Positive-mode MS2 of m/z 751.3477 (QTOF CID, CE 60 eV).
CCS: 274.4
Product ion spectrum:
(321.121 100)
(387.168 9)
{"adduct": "[2M+Na]+", "formula": "C22H24N2O3", "precursor_ion": "C44H48N4NaO6+", "groups": "amide, imide, benzene ring", "smiles": "O=C(CN1C(=O)C2C3C=CC(C3)C2C1=O)NCC1(c2ccccc2)CCC1"}
